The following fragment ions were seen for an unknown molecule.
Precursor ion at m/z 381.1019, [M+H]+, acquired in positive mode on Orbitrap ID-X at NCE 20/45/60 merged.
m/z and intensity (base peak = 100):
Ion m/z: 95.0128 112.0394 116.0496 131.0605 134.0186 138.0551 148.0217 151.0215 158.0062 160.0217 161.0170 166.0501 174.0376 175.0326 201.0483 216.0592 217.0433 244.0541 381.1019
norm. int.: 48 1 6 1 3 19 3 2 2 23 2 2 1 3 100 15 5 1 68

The [M+H]+ assignment implies a neutral mass of 381.1019 - 1.0073 = 380.0946 Da.
formula_candidates=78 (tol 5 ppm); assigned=C19H16N4O3S; error=+0.8 ppm; rdbe=14
Fragment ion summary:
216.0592 C11H10N3S+, loss of C8H7NO3
160.0217 C9H6NS+, loss of C10H11N3O3
138.0551 C7H8NO2+, loss of C12H9N3OS
95.0128 C5H3O2+, loss of C14H14N4OS
Name: N-(1-{3-[4-(2-METHYL-1,3-THIAZOL-4-YL)PHENYL]-1,2,4-OXADIAZOL-5-YL}ETHYL)FURAN-2-CARBOXAMIDE; Formula: C19H16N4O3S; SMILES: Cc1nc(-c2ccc(-c3noc(C(C)NC(=O)c4ccco4)n3)cc2)cs1
